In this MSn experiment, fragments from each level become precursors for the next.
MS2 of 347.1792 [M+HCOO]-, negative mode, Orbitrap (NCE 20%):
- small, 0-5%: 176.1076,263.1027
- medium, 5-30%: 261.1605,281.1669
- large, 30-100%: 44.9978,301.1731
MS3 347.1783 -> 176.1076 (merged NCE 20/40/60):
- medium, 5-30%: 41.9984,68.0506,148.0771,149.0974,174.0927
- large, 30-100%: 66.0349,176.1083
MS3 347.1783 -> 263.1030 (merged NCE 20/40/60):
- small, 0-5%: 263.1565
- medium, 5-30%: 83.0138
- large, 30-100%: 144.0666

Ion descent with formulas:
C16H25F2N2O4- -(C5H11F2NO3)-> C11H14NO-
FORMULA	C15H24F2N2O2
SMILES	CC(C)NC(=O)C1CCCC(NC(=O)C2C(C)C2(F)F)C1
